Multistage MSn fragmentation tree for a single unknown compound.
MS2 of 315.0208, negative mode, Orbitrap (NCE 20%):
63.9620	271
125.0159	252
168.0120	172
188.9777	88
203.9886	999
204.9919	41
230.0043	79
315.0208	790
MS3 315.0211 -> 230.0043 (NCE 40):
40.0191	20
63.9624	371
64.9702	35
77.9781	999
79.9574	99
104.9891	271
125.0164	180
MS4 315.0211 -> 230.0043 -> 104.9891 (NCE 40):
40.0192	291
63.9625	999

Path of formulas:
C12H12ClN2O4S- -(C3H3NO2)-> C9H9ClNO2S- -(C7H6Cl)-> C2H3NO2S-
- Which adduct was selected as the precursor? [M-H]-
- Write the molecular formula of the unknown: C12H13ClN2O4S
- Structure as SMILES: c1cccc(Cl)c1CS(=O)(=O)NC1CC(=O)N(C)C1=O
